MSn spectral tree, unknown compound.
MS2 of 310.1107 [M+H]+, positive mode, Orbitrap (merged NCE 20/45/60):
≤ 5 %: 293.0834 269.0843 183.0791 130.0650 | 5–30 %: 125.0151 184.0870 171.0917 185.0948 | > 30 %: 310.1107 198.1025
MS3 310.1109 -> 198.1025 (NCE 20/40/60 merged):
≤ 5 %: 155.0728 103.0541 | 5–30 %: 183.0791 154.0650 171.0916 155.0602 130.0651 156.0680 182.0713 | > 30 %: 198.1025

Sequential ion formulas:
C18H17ClN3+ -(C6H5Cl)-> C12H12N3+
Which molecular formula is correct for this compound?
C18H16ClN3
Candidate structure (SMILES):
Cc1cc2n(n1)C(c1ccc(Cl)cc1)Nc1c(C)cccc1-2
